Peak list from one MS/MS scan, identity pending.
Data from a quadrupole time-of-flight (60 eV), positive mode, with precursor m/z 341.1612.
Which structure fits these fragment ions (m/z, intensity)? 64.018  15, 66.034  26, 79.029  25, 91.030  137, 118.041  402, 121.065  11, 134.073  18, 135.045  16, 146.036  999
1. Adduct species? [M+H]+
2. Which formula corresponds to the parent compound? C18H20N4O3
3. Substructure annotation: amide, methoxy, benzene ring, pyrazole, pyrimidine
4. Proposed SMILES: COc1ccc(CCN(C)C(=O)c2cnn3cccnc23)cc1OC
5. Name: N-[2-(3,4-dimethoxyphenyl)ethyl]-N-methylpyrazolo[1,5-a]pyrimidine-3-carboxamide
